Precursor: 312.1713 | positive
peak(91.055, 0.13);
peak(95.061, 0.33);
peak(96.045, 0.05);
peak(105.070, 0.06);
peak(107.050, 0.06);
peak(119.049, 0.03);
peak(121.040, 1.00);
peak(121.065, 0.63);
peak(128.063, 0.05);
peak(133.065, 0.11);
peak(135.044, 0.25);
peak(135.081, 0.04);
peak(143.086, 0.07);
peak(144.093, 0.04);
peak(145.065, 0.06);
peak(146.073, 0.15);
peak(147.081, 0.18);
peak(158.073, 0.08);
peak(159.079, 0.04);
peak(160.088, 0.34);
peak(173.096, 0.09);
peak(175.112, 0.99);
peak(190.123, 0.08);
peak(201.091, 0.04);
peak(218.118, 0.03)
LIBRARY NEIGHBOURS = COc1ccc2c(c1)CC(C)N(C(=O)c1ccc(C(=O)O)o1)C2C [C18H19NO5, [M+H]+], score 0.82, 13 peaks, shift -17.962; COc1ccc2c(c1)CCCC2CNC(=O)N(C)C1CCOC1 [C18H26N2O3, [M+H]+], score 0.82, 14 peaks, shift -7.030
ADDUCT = [M+H]+
NEUTRAL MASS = 311.1634
FORMULA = C18H21N3O2
FRAGMENTS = 175.112 C12H15O+, 160.088 C9H10N3+, 121.065 C8H9O+, 121.040 C6H5N2O+, 95.061 C5H7N2+
DIAGNOSTIC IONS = 91.055 = benzyl/tropylium
SMILES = COc1cccc(C2CC(C)CN2C(=O)Nc2ccncc2)c1
INSTRUMENT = Bruker timsTOF Pro 2
COLLISION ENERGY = 40 eV
CCS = 178.1
